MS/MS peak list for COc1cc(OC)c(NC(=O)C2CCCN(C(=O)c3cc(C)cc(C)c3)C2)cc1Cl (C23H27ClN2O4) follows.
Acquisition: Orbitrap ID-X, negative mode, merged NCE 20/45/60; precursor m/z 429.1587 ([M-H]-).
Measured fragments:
| m/e | rel_int |
| :-: | :-: |
| 197.9962 | 999 |
| 182.9722 | 779 |
| 429.1589 | 477 |
| 155.9853 | 226 |
| 171.0093 | 80 |
| 281.0697 | 49 |
| 414.1359 | 46 |
| 399.1133 | 41 |
| 221.0248 | 27 |
| 174.0922 | 26 |
